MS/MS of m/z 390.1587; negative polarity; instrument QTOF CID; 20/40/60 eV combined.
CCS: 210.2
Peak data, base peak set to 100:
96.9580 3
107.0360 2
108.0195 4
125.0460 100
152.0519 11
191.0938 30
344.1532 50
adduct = [M+HCOO]-
neutral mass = 345.1601
precursor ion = C18H21FN5O4-
fragments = 344.1532 C17H19FN5O2-, 191.0938 C9H11N4O-, 152.0519 C8H7FNO-, 125.0460 C4H5N4O-, 108.0195 C4H2N3O-
neutral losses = CH2O2 (formic acid from the adduct) to 344.1532
formula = C17H20FN5O2
rdbe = 10
groups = amide, aniline nitrogen, benzene ring, piperidine, imidazole, aryl fluoride
smiles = Cc1cccc(C(=O)N2CCC(n3cnc(C(N)=O)c3N)CC2)c1F
